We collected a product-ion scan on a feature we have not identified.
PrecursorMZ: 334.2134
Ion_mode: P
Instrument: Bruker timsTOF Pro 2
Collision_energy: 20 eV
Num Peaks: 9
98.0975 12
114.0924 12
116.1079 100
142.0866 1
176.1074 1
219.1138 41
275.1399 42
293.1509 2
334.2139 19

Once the [M+H]+ adduct is accounted for, M = 334.2134 - 1.0073 = 333.2061 Da.
Entry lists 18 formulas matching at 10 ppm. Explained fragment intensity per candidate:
C16H32NO4P -2.3 ppm, 98%
C18H27N3O3 +2.6 ppm, 99%
C17H32ClNO3 -2.8 ppm, 98%
C12H28N7O2P +5.7 ppm, 99%
C11H24FN9O2 +7.3 ppm, 99%
Equal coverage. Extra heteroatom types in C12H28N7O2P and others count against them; C18H27N3O3 stands (+2.6 ppm, RDBE 7).
Given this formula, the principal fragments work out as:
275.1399 C15H19N2O3+, loss of C3H9N
219.1138 C12H15N2O2+, loss of C6H13NO
116.1079 C6H14NO+, loss of C12H14N2O2
114.0924 C6H12NO+, loss of C12H16N2O2
98.0975 C6H12N+, loss of C12H16N2O3
Pieces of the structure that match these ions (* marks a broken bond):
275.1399 *C(=O)c1cccc(CNC(=O)N2CC(C)OC(C)C2)c1
219.1138 *C(=O)NCc1cccc(C(=O)NC(C)C)c1
116.1079 *N1CC(C)OC(C)C1
114.0924 *N1CC(C)OC(C)C1
The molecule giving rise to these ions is CC(C)NC(=O)c1cccc(CNC(=O)N2CC(C)OC(C)C2)c1 (C18H27N3O3).
Caveat: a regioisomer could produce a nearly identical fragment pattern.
